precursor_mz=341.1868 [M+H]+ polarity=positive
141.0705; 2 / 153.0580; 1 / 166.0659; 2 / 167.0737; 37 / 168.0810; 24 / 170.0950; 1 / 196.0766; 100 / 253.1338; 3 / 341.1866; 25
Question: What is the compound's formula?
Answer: C20H24N2O3
Question: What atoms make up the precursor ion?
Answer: C20H25N2O3+
Question: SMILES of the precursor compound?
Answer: Cc1c(C(=O)NC(C)COC2CCOC2)cccc1-c1ccccn1
Question: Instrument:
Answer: Bruker timsTOF Pro 2
Question: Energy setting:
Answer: stepped 20/40/60 eV
Question: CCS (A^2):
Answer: 175.8
